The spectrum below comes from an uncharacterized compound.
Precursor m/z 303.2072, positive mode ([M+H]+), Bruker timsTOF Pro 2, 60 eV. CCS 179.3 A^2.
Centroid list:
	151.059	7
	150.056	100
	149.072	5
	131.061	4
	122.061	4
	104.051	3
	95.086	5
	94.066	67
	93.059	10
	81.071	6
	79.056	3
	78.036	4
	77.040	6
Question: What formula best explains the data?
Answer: C18H26N2O2
Question: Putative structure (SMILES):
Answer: O=c1[nH]c(C)cc(C)c1C(=O)NC1CCC2CCCCC2C1
